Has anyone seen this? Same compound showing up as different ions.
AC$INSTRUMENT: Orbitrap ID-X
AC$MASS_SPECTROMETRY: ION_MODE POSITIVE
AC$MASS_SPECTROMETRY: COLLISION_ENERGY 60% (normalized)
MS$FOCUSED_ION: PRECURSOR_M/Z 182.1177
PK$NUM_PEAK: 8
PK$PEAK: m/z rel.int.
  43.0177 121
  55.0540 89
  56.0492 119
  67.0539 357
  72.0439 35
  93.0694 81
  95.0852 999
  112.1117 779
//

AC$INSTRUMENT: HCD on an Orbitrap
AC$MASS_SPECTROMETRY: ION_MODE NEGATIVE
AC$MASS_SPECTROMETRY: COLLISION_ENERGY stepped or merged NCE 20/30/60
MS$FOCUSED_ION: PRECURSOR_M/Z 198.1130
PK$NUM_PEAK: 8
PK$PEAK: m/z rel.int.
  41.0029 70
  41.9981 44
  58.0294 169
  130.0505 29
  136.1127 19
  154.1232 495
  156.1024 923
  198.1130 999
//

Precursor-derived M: 199.1210 from 182.1177 as [M+H-H2O]+; 199.1203 from 198.1130 as [M-H]-.
What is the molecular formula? C10H17NO3
Which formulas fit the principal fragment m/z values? from the [M+H-H2O]+ precursor, 112.1117 C7H14N+; 95.0852 C7H11+; 67.0539 C5H7+; 56.0492 C3H6N+; 43.0177 C2H3O+
Class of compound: Carboxylic acids and derivatives
Proposed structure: CC(=O)NC1(C(=O)O)CCC(C)CC1
